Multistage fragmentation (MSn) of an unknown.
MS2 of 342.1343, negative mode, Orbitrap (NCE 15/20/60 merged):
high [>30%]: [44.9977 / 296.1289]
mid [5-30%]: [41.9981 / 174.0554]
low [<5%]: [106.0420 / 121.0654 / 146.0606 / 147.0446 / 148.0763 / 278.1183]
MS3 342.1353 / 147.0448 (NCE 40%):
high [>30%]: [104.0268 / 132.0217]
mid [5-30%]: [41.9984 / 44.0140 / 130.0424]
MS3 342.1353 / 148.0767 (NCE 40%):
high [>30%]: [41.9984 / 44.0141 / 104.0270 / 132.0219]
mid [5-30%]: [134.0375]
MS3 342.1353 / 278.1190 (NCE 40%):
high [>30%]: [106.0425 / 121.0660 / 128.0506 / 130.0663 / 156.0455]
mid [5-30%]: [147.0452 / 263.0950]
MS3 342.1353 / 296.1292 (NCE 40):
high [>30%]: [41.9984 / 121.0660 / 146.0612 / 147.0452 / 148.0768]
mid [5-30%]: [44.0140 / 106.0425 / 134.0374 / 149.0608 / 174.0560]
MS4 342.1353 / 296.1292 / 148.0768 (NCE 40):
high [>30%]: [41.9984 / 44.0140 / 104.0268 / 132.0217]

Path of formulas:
C19H20NO5-, minus C10H13NO3 gives C9H7O2-
C19H20NO5-, minus C10H10O4 gives C9H10NO-
C19H20NO5-, minus CH4O3 gives C18H16NO2-
C19H20NO5-, minus CH2O2 gives C18H18NO3-, minus C9H8O2 gives C9H10NO-
Note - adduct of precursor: [M+HCOO]-
What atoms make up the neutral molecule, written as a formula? C18H19NO3
Structure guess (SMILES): COc1cccc(CC(=O)NC2c3ccccc3CC2O)c1
